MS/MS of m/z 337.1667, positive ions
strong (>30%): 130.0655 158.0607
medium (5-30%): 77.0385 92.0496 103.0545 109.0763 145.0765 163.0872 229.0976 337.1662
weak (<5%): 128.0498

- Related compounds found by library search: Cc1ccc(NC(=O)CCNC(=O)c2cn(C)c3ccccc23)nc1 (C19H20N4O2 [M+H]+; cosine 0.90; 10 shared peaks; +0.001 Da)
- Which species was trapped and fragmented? [M+H]+
- Neutral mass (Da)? 336.1586
- Provide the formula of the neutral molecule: C19H20N4O2
- Exercise: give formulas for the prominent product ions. 229.0976 C13H13N2O2+; 163.0872 C9H11N2O+; 158.0607 C10H8NO+; 145.0765 C9H9N2+; 130.0655 C9H8N+; 109.0763 C6H9N2+; 92.0496 C6H6N+; 77.0385 C6H5+
- Going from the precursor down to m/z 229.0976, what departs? C6H8N2
- What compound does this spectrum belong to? 3-[(1-methyl-1H-indol-4-yl)formamido]-N-(6-methylpyridin-2-yl)propanamide
- Give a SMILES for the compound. Cc1cccc(NC(=O)CCNC(=O)c2cccc3c2ccn3C)n1
- Which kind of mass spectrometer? Bruker timsTOF Pro 2
- Which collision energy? 20/40/60 eV combined
- CCS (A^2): 184.3
